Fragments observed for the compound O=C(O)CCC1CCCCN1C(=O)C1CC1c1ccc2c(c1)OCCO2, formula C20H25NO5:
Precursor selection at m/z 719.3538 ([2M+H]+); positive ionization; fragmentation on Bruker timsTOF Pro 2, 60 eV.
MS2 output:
- 119.050 Th / 2 (C8H7O+)
- 131.050 Th / 3 (C9H7O+)
- 140.108 Th / 20 (C8H14NO+)
- 147.046 Th / 2 (C9H7O2+)
- 158.119 Th / 23 (C8H16NO2+)
- 175.076 Th / 11 (C11H11O2+)
- 203.071 Th / 100 (C12H11O3+)
- 360.181 Th / 14 (C20H26NO5+)
Ion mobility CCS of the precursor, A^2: 255.6
